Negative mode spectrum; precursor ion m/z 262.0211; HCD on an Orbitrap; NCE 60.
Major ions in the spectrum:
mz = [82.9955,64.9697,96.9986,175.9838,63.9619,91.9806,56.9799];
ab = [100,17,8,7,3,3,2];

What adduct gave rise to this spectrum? [M-H]-
What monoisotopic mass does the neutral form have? 263.0286
Predicted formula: C9H13NO4S2
Functional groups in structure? carboxylic acid, sulfonamide, thiophene
Best-matching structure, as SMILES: CN(C(C)(C)C(=O)O)S(=O)(=O)c1cccs1
